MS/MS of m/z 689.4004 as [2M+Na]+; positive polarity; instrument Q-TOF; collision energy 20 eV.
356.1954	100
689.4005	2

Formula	C18H27N3O3
Fragments	356.1954 C18H27N3NaO3+
